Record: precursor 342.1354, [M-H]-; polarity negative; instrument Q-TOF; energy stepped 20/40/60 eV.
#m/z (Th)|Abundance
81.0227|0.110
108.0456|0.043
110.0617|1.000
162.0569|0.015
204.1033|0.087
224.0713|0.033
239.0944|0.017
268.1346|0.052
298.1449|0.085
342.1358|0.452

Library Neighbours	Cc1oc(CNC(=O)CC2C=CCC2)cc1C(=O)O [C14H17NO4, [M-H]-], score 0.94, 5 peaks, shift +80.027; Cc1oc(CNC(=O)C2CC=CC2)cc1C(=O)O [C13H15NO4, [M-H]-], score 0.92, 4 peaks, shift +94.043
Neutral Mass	343.1420
Formula	C19H21NO5
Fragments	298.1449 C18H20NO3-, 268.1346 C17H18NO2-, 224.0713 C14H10NO2-, 204.1033 C12H14NO2-, 110.0617 C6H8NO-, 108.0456 C6H6NO-, 81.0227 C4H3NO-
Smiles	Cc1oc(CNC(=O)C2CCCOC2c2ccccc2)cc1C(=O)O
